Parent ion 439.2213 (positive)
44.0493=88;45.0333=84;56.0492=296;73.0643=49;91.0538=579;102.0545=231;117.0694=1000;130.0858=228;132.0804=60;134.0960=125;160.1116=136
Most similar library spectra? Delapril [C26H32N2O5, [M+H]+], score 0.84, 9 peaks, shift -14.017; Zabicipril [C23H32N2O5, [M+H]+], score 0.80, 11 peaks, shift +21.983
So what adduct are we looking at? [M+H]+
Formulas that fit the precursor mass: C19H39N2O3PS2 (+0.1 ppm), C14H32F2N4O9 (+0.7 ppm), C18H33ClF2N6S (-0.9 ppm), C17H34N4O7S (-1.8 ppm), C25H30N2O5 (-3.3 ppm); 69 CHNOPSFCl formulas within 5 ppm
Molecular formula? C25H30N2O5
Annotate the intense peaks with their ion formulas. 160.1116 C11H14N+; 134.0960 C9H12N+; 130.0858 C6H12NO2+; 117.0694 C9H9+; 102.0545 C4H8NO2+; 91.0538 C7H7+; 56.0492 C3H6N+; 44.0493 C2H6N+
What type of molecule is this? Amino acids, peptides, and analogues
Detected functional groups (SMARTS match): carboxylic acid, ester, amide, secondary amine, benzene ring
Top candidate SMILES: CCOC(=O)C(CCc1ccccc1)NC(C)C(=O)N1Cc2ccccc2CC1C(=O)O
Exam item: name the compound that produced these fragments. quinapril
MS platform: Orbitrap ID-X
Which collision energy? NCE 60%
